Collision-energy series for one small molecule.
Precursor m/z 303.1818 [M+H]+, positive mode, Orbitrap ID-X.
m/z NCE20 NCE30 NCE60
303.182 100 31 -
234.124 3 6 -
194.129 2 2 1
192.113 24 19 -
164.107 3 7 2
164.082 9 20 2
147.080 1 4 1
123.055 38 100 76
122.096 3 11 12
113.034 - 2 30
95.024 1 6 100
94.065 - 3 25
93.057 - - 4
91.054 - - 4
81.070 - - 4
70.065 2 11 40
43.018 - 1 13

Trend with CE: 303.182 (C16H23N4O2+) dominant early, 95.024 (C4H3N2O+) dominant late.
Molecular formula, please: C16H22N4O2. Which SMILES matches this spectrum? CCc1onc(C)c1C1CCCN1C(=O)c1ccnn1CC. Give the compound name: 5-ETHYL-4-[1-(1-ETHYL-1H-PYRAZOLE-5-CARBONYL)PYRROLIDIN-2-YL]-3-METHYL-1,2-OXAZOLE.
